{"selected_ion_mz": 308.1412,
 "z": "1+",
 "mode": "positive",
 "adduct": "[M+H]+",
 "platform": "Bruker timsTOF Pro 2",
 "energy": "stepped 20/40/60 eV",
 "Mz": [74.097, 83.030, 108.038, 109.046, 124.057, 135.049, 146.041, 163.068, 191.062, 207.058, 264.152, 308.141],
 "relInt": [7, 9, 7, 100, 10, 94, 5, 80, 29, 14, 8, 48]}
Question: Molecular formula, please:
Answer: C15H18FN3O3
Question: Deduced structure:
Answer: N(CC)(CC)C(=O)Cn1c(Cc2ccc(F)cc2)noc1=O
